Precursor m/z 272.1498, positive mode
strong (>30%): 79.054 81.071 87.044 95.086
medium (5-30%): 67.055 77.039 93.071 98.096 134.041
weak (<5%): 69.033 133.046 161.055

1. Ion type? [M+H]+
2. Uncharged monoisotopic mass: 271.1420
3. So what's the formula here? C13H21NO5
4. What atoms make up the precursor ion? C13H22NO5+
5. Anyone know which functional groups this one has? carboxylic acid; amide
6. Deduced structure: O=C(O)CC1(NC(=O)C2COCCO2)CCCCC1
7. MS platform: Bruker timsTOF Pro 2
8. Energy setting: 60 eV
9. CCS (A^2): 159.4
